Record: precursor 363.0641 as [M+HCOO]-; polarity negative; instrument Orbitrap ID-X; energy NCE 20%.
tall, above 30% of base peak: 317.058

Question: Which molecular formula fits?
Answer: C17H15ClO4
Question: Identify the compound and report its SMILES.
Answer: O=C(C=Cc1ccc(Cl)c(O)c1)OCCc1cccc(O)c1
